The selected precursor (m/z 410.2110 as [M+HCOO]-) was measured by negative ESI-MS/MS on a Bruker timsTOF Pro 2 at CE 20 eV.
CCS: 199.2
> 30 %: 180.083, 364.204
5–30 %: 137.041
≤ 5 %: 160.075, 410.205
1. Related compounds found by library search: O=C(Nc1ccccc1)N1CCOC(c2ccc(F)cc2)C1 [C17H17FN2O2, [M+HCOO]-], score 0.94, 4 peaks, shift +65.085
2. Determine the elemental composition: C19H28FN3O3
3. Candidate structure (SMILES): C(NC(=O)N1CCOC(c2cccc(F)c2)C1)C1(N(C)C)CCOCC1
